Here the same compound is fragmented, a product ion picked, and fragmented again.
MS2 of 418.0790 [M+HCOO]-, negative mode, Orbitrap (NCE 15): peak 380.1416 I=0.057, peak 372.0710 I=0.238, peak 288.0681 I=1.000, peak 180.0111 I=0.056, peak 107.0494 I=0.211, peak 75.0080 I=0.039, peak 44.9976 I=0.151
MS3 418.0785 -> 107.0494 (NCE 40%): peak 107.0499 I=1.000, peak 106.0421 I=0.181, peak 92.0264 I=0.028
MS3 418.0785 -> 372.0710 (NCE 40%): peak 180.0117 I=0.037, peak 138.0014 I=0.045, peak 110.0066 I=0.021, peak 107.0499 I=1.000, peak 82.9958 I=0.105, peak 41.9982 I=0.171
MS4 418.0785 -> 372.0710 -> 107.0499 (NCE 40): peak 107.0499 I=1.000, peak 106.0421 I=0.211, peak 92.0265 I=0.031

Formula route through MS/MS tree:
C20H20NO5S2- -(C13H13NO4S2)-> C7H7O-
C20H20NO5S2- -(CH2O2)-> C19H18NO3S2- -(C12H11NO2S2)-> C7H7O-
Question: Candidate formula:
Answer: C19H19NO3S2
Question: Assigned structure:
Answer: Cc1ccccc1OCC(=O)NCC(O)(c1cccs1)c1cccs1
